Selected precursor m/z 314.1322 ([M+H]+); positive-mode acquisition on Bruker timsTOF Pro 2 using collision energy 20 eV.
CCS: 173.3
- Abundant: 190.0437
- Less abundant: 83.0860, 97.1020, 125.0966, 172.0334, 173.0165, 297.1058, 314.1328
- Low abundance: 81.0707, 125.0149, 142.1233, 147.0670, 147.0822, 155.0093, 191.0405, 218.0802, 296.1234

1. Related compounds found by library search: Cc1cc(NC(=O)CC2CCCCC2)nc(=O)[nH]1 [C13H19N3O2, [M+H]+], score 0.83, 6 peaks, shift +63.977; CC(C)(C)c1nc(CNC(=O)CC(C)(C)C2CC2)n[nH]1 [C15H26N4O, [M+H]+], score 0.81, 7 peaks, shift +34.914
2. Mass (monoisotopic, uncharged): 313.1245
3. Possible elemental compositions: C16H21ClFNO2 (+1.4 ppm), C15H21FNO3P (+2.0 ppm), C12H14F3N7 (-4.3 ppm); 36 CHNOPSFCl formulas within 10 ppm
4. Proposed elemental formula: C16H21ClFNO2
5. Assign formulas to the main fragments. 297.1058 C16H19ClFO2+; 190.0437 C8H10ClFNO+; 172.0334 C8H8ClFN+; 125.0966 C8H13O+; 97.1020 C7H13+
6. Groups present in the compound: amide, alcohol, benzene ring, aryl fluoride, aryl chloride
7. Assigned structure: CC1(CC(=O)NC(CO)c2cccc(Cl)c2F)CCCC1
